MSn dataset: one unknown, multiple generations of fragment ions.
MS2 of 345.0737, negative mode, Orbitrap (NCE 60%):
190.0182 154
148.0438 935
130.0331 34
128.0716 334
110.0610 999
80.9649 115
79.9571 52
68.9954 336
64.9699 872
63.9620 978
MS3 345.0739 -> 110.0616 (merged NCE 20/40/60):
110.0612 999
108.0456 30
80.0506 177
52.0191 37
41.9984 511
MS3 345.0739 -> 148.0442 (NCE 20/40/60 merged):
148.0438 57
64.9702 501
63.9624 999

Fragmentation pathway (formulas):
C11H16F3N2O5S- -(C5H8F3NO4S)-> C6H8NO-
C11H16F3N2O5S- -(C6H6F3NO3)-> C5H10NO2S-
Q: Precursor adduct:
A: [M-H]-
Q: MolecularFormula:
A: C11H17F3N2O5S
Q: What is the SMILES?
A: O=C(O)C1CCCN(S(=O)(=O)N2CCC(O)(C(F)(F)F)C2)C1
